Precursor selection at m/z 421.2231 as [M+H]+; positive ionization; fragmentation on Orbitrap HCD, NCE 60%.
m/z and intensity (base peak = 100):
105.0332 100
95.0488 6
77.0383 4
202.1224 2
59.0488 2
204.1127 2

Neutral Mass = 420.2161
Candidate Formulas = C24H28N4O3 (-0.8 ppm), C18H33ClF4N2O2 (-2.0 ppm), C12H31F2N8O4P (-3.7 ppm); 50 CHNOPSFCl formulas within 5 ppm
Formula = C24H28N4O3
Fragments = 105.0332 C7H5O+, 95.0488 C6H7O+, 77.0383 C6H5+
Smiles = COCCn1c(NC(=O)C2(C)CCCN(C(=O)c3ccccc3)C2)nc2ccccc21
